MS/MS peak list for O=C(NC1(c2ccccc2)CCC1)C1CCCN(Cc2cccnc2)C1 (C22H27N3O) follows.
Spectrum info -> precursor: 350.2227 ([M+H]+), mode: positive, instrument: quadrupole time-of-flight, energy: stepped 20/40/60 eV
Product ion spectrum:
ions <- data.frame(Mz = c(77.0394, 84.0817, 91.0549, 92.0507, 94.0659, 103.0549, 110.0609, 115.0547, 116.0627, 127.0871, 129.0705, 131.0860, 175.1236, 203.1184, 220.1450, 257.1658, 350.2237),
  I = c(3.7, 4.4, 34.8, 24.2, 22.0, 35.9, 4.0, 3.4, 7.7, 20.4, 6.6, 57.9, 12.7, 12.4, 40.8, 4.3, 100.0),
  ann = c("C6H5+", "C5H10N+", "C7H7+", "C6H6N+", "C6H8N+", "C8H7+", "C6H8NO+", "C9H7+", "C9H8+", "C6H11N2O+", "C10H9+", "C10H11+", "C11H15N2+", "C12H15N2O+", "C12H18N3O+", "C16H21N2O+", "C22H28N3O+"))
Collision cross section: 187.7
